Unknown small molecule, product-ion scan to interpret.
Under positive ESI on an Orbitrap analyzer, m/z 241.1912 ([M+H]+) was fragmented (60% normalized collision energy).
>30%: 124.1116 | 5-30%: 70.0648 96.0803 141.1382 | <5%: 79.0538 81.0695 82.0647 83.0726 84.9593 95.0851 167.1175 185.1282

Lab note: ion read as [M+H]+, so M = 241.1912 - 1.0073 = 240.1839 Da.
No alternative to C13H24N2O2 lies within 5 ppm; its error is +0.6 ppm and RDBE is 3.
Which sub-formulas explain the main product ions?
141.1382 C8H17N2+, loss of a Boc group, as isobutene + CO2 (C5H8O2)
124.1116 C8H14N+, loss of C5H11NO2
96.0803 C6H10N+, loss of C7H15NO2
70.0648 C4H8N+, loss of C9H17NO2; pyrrolinium (proline/pyrrolidine immonium)
Record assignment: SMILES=CC(C)(C)OC(=O)N1CCCC12CCCNC2; formula=C13H24N2O2
